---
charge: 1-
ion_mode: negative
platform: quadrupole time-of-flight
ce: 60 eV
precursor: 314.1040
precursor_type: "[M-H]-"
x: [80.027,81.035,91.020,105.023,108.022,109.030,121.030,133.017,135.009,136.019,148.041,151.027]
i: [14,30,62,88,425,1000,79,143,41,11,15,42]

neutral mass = 315.1107
precursor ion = C17H16NO5-
fragments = 151.027 C7H5NO3-; 135.009 C7H3O3-; 133.017 C7H3NO2-; 121.030 C7H5O2-; 109.030 C6H5O2-; 108.022 C6H4O2-; 105.023 C6H3NO-; 91.020 C6H3O-
formula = C17H17NO5
rdbe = 10
groups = amide; phenol; methoxy; benzene ring
smiles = COc1ccc(C(=O)NCC2COc3ccccc3O2)c(O)c1
